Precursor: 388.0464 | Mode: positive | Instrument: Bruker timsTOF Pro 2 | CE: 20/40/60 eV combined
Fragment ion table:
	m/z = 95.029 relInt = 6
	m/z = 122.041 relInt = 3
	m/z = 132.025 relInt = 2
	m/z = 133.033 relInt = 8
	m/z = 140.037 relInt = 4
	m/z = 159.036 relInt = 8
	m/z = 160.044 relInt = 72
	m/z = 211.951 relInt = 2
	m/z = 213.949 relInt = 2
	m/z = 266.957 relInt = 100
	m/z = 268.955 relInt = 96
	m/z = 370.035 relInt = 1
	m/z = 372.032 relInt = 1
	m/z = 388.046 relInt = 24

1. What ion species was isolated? [M+H]+
2. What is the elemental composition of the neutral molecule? C18H15BrFN3O
3. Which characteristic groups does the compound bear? amide, benzene ring, pyrazole, aryl fluoride, aryl bromide
4. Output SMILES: Cc1ccc(NC(=O)c2nn(-c3ccccc3F)cc2Br)c(C)c1
